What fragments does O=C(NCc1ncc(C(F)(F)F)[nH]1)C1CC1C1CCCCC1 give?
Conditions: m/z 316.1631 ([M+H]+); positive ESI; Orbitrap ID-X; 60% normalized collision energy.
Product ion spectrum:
strong (>30%): 67.0542 [C5H7+] 91.0543 [C7H7+] 105.0337 [C7H5O+] 105.0700 [C8H9+]
medium (5-30%): 55.0178 [C3H3O+] 55.0543 [C4H7+] 79.0542 [C6H7+] 81.0699 [C6H9+] 95.0493 [C6H7O+] 107.0857 [C8H11+] 133.1015 [C10H13+] 142.0470 149.0325 [C5H4F3N2+]
weak (<5%): 41.0386 [C3H5+] 65.0386 [C5H5+] 77.0387 [C6H5+] 83.0494 [C5H7O+] 85.0652 93.0703 [C7H9+] 143.0548
